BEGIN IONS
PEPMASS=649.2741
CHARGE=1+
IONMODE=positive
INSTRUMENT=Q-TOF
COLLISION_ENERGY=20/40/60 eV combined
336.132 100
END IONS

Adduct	[2M+Na]+
Formula	C17H19N3O3
